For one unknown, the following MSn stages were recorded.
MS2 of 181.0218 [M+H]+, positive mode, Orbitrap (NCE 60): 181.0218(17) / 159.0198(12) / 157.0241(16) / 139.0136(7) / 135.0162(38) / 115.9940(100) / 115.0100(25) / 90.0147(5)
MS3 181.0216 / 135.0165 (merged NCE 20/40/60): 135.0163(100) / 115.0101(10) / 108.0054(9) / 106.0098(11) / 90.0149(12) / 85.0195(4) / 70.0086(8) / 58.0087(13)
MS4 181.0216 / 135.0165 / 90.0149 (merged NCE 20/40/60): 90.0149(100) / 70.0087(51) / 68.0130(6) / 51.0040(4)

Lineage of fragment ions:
C5H4F3N2O2+, minus CH2O2 gives C4H2F3N2+, minus CFN gives C3H2F2N+
formula: C5H3F3N2O2
smiles: O=C(O)c1nc[nH]c1C(F)(F)F
